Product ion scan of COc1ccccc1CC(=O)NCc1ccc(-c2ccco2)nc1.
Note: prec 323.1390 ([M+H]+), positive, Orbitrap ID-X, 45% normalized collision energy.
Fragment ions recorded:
TALL [above 30% of base peak]: 158.0599 [C10H8NO+] 148.0391 [C8H6NO2+] | MEDIUM [5-30%]: 201.0660 [C11H9N2O2+] 175.0867 [C10H11N2O+] 121.0645 [C8H9O+] 173.0711 [C10H9N2O+] 323.1400 [C19H19N2O3+] 55.0176 [C3H3O+]
